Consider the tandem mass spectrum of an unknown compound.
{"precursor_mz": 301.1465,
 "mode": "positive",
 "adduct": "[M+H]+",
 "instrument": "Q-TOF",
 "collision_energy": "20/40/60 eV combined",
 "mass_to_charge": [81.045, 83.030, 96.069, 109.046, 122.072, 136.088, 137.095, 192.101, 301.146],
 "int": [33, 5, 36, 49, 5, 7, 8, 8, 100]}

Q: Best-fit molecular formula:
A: C16H17FN4O
Q: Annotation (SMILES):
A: C#CCN(Cc1ccc(F)cc1)C(=O)Nc1cc(C)nn1C
